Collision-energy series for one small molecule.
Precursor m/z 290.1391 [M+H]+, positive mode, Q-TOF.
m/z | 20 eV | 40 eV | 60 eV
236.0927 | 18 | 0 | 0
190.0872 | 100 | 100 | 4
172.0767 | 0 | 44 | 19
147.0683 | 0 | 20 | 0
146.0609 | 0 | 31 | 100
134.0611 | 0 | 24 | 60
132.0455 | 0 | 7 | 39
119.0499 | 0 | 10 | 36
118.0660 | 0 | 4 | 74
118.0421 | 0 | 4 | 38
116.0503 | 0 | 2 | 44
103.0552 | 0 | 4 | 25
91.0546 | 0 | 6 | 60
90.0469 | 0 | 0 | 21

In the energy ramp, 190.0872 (C11H12NO2+) starts as the base peak and 146.0609 (C9H8NO+) ends as it.
{"fragments": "236.0927 C12H14NO4+, 190.0872 C11H12NO2+, 172.0767 C11H10NO+, 147.0683 C9H9NO+, 146.0609 C9H8NO+, 134.0611 C8H8NO+, 132.0455 C8H6NO+, 119.0499 C8H7O+", "formula": "C16H19NO4", "smiles": "CC(O)(CN1Cc2ccccc2C1=O)C(=O)OCC1CC1"}
